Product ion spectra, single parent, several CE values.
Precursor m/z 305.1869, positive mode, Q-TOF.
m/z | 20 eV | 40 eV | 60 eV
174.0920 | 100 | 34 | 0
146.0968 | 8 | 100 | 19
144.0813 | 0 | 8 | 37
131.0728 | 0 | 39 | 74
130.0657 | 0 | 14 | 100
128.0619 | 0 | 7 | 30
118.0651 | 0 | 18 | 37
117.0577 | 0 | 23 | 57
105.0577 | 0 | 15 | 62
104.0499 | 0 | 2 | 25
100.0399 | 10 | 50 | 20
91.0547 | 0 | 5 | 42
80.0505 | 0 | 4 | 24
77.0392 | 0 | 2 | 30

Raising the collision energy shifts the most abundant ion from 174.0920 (C11H12NO+) to 130.0657 (C9H8N+).
ADDUCT	[M+H]+
FRAGMENTS	174.0920 C11H12NO+; 146.0968 C10H12N+; 144.0813 C10H10N+; 131.0728 C9H9N+; 130.0657 C9H8N+; 128.0619 C10H8+; 118.0651 C8H8N+; 117.0577 C8H7N+
FORMULA	C17H24N2O3
SMILES	COC1CN(C(=O)c2cc(C3CC3)[nH]c2C2CC2)CC1OC
